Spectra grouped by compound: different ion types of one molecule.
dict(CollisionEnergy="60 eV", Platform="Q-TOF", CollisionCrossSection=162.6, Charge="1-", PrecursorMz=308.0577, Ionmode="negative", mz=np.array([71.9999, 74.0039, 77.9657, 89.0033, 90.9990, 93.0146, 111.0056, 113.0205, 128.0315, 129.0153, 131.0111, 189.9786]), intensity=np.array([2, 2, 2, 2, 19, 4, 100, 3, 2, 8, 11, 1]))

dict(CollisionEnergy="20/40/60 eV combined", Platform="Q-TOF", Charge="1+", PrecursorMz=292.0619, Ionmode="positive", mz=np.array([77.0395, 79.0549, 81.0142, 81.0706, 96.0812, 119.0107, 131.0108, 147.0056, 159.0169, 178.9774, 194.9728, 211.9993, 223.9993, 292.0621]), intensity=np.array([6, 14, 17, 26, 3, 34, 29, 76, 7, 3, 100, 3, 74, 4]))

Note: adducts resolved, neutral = 309.0650 from 308.0577 as [M-H]-; 309.0652 from 292.0619 as [M+H-H2O]+.
What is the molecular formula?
C12H14F3NO3S
Assign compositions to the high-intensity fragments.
from the [M-H]- precursor, 131.0111 C6H2F3-, 111.0056 C6HF2-, 93.0146 C6H2F-, 90.9990 C6F-
What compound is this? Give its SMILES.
c1(S(=O)(=O)NCC2CCCC2O)c(F)cc(F)cc1F
Can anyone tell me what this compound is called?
2,4,6-trifluoro-N-{[(1R,2S)-2-hydroxycyclopentyl]methyl}benzene-1-sulfonamide
